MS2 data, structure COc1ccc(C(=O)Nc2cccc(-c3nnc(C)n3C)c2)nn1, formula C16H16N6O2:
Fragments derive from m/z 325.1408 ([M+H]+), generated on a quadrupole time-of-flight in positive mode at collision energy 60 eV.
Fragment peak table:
215.093;1.00 <C11H11N4O+>
159.055;0.74
145.040;0.05
144.032;0.03
133.039;0.02
132.045;0.03
128.049;0.02
118.029;0.02 <C7H4NO+>
90.034;0.08 <C6H4N+>
CCS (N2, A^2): 182.2
